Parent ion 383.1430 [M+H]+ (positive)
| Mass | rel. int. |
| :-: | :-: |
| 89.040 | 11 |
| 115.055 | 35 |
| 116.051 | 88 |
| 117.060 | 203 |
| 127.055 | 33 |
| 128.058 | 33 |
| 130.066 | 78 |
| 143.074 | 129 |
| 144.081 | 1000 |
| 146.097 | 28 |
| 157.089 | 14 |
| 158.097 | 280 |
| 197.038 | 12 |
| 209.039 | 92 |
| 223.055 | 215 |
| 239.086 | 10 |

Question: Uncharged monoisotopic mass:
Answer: 382.1351
Question: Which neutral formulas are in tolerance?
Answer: C11H18ClF3N10 (+0.2 ppm), C21H22N2O3S (+1.6 ppm), C24H18F4 (+3.3 ppm), C16H29Cl2N2O2P (+3.5 ppm); 125 CHNOPSFCl formulas within 10 ppm
Question: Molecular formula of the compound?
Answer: C21H22N2O3S
Question: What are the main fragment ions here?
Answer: 158.097 C11H12N+; 144.081 C10H10N+; 143.074 C10H9N+; 130.066 C9H8N+; 127.055 C10H7+; 115.055 C9H7+
Question: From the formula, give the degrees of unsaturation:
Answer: 12
Question: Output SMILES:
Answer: CC1Cc2cc(S(N)(=O)=O)ccc2N1CCOc1cccc2ccccc12
Question: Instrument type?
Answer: Bruker timsTOF Pro 2
Question: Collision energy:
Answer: 60 eV
Question: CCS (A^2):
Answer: 193.2
